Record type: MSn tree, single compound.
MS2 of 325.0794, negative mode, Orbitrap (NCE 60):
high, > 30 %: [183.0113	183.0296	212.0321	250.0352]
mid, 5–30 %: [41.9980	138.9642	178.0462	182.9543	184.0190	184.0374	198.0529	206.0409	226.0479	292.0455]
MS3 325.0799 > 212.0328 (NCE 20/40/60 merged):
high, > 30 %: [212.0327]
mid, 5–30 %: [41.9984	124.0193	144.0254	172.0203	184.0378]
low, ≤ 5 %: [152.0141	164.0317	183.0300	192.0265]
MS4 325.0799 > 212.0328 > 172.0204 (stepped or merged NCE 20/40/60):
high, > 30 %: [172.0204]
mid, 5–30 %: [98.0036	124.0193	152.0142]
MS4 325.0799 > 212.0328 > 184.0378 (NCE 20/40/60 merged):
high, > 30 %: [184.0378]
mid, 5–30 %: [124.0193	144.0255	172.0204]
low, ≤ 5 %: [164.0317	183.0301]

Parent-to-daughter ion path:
C15H12F3N2O3- -(C5H7NO2)-> C10H5F3NO- -(F2H2)-> C10H3FNO-
C15H12F3N2O3- -(C5H7NO2)-> C10H5F3NO- -(CO)-> C9H5F3N-
Which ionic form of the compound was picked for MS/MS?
[M-H]-
State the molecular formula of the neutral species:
C15H13F3N2O3
What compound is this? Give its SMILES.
c1c(C(F)(F)F)ccc2cc(C(=O)N3CC(C)(O)C3)c(=O)[nH]c12
